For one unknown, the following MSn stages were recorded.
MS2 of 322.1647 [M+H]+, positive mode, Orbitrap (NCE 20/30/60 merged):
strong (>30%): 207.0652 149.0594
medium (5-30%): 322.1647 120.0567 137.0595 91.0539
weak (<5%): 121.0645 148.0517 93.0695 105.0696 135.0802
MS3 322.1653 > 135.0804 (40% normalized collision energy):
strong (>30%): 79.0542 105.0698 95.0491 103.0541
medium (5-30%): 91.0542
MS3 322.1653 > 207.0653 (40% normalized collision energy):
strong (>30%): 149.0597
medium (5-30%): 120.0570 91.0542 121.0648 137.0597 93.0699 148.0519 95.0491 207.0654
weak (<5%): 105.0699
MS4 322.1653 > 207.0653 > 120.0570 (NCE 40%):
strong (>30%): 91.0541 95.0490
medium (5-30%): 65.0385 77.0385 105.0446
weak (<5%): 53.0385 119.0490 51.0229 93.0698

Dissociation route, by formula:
C17H24NO5+ -(C8H13NO4)-> C9H11O+
C17H24NO5+ -(C6H13NO)-> C11H11O4+ -(C3H3O3)-> C8H8O+
Question: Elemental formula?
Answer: C17H23NO5
Question: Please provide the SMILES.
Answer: Cc1cc(C(=O)NC(C)C2CCCO2)cc(C)c1OCC(=O)O
